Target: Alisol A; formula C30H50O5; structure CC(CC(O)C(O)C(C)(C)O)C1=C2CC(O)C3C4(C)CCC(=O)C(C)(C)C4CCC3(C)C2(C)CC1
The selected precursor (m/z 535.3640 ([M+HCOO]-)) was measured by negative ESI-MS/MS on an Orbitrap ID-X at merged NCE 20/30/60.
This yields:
(44.998 : 100)
(73.029 : 2)
(339.268 : 2)
(353.247 : 2)
(471.348 : 9)
(489.358 : 5)
(535.364 : 72)
